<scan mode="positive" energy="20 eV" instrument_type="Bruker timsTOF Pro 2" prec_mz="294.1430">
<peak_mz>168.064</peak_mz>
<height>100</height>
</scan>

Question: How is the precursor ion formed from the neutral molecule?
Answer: [M+H]+
Question: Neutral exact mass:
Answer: 293.1351
Question: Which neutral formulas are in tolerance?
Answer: C15H20FN3S (-1.6 ppm), C12H18F3N3O2 (+2.1 ppm), C10H23N5OS2 (+4.5 ppm); 18 CHNOPSFCl formulas within 10 ppm
Question: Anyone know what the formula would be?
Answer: C12H18F3N3O2
Question: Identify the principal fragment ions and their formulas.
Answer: 168.064 C6H9F3NO+
Question: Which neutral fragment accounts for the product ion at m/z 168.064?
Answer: C6H10N2O
Question: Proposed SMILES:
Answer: CC(C)(C)c1noc(CN2CCC(O)(C(F)(F)F)C2)n1
